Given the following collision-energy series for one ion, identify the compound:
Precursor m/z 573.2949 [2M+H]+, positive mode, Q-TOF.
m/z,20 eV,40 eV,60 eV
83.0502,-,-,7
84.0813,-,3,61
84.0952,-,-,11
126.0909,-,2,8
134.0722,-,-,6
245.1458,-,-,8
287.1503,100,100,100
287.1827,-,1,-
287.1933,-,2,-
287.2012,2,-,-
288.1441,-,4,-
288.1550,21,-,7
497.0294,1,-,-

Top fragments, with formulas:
287.1503 C15H19N4O2+, 84.0813 C5H10N+
Give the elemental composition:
C15H18N4O2
Which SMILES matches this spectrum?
CC(=O)N1CCC(C)(c2nc(-c3ccc(C)nc3)no2)C1
